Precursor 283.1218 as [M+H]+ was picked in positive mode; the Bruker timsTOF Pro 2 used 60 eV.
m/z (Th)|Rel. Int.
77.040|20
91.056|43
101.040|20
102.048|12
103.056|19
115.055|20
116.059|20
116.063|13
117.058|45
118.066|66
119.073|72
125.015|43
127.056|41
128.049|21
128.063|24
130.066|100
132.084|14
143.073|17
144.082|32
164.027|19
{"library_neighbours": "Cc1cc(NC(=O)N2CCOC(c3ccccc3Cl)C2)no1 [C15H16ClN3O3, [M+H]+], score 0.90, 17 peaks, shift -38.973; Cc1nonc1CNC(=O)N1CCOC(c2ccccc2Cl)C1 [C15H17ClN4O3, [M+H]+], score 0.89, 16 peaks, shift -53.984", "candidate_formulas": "C9H16F2N4O4 (+2.0 ppm), C12H15F5N2 (-3.6 ppm), C14H19ClN2O2 (+3.6 ppm), C10H17F3N4S (+6.8 ppm), C9H16F6N2O (-7.7 ppm); 26 CHNOPSFCl formulas within 10 ppm", "formula": "C14H19ClN2O2", "groups": "amide; primary amine; benzene ring; morpholine; aryl chloride", "smiles": "NC(C)(C)C(=O)N1CCOC(c2ccccc2Cl)C1"}
